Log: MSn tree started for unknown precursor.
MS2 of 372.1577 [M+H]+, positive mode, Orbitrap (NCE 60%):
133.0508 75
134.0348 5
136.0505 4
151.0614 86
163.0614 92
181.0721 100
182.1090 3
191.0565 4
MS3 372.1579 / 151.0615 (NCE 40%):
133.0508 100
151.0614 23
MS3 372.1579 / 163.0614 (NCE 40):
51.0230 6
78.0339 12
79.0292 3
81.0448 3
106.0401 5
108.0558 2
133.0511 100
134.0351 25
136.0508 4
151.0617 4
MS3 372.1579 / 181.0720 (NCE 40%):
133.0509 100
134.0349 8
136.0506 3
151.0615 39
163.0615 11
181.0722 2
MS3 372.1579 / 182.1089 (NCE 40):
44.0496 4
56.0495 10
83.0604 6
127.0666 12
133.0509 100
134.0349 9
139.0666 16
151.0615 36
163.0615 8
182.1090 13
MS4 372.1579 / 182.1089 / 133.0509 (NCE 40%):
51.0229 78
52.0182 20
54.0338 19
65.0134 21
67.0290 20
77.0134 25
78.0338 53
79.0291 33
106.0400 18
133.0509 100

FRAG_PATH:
C17H19FN7O2+, minus C11H12FN3O gives C6H7N4O+
C17H19FN7O2+, minus C10H12FN3O gives C7H7N4O+
C17H19FN7O2+, minus C8H6N4O2 gives C9H13FN3+
{"formula": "C17H18FN7O2", "smiles": "Cn1ncc2c(=O)n(CC(=O)N3CCN(c4cncc(F)c4)CC3)cnc21"}
